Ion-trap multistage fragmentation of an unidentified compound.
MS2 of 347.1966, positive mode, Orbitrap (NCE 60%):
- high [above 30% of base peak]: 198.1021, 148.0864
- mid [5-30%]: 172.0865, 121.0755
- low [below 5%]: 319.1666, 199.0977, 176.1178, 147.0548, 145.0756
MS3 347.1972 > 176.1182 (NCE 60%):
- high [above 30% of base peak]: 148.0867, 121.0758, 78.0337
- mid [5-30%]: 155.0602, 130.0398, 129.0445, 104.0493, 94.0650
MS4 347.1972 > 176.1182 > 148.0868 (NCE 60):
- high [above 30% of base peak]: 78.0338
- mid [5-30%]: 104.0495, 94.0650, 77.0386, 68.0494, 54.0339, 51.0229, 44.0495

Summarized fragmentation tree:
C20H23N6+ -(C10H9N3)-> C10H14N3+ -(C2H4)-> C8H10N3+
Question: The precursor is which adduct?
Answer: [M+H]+
Question: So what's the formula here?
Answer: C20H22N6
Question: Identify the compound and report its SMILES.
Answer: c1ccc2nc(N3CCN(c4cc(C5CCC5)ncn4)CC3)cnc2c1
